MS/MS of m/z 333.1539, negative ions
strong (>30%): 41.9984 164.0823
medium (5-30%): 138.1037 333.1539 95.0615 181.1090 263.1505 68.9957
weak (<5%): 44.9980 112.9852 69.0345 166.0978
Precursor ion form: [M-H]-
What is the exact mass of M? 334.1617
Elemental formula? C14H21F3N4O2
What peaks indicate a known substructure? 41.9984 = cyanate
rdbe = 5
Tentative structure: Cc1cc(CC(C)NC(=O)N2CCC(O)(C(F)(F)F)CC2)n[nH]1
Instrument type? Orbitrap ID-X, MSn scans merged into one pseudo-MS2
Collision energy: stepped or merged NCE 15/20/30/40/60
